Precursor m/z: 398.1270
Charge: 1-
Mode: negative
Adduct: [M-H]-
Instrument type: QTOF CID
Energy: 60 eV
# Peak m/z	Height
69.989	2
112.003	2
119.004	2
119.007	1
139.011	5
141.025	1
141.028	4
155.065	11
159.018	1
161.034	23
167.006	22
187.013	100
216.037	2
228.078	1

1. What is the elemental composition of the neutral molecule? C17H20F3N5OS
2. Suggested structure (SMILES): CCc1nc(CN2CCN(C(=O)Nc3ccc(C(F)(F)F)nc3)CC2)cs1
